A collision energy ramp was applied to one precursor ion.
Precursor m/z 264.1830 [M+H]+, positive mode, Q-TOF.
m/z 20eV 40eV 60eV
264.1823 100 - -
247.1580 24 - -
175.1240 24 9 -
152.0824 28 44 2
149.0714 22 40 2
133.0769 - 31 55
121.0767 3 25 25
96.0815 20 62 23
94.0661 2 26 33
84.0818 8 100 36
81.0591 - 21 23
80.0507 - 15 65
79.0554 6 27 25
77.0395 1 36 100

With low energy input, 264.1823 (C13H22N5O+) is the prominent product ion; with high energy input, 77.0395 (C6H5+) is.
Q: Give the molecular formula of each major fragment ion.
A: 247.1580 C13H19N4O+; 152.0824 C7H10N3O+; 121.0767 C7H9N2+; 96.0815 C6H10N+; 94.0661 C6H8N+; 84.0818 C5H10N+; 81.0591 C5H7N+; 80.0507 C5H6N+
Q: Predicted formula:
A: C13H21N5O
Q: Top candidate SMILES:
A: CCc1c(C(=O)N2CC3CCC3(N)C2)nnn1CC
